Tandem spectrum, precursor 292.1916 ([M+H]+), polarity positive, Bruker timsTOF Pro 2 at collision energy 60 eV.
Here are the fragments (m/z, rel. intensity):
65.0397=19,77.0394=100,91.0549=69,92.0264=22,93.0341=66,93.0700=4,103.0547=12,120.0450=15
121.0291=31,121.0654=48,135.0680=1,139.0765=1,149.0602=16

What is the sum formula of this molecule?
C17H25NO3
Enter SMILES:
CCOc1cccc(C(=O)N2CCOCC2CC(C)C)c1
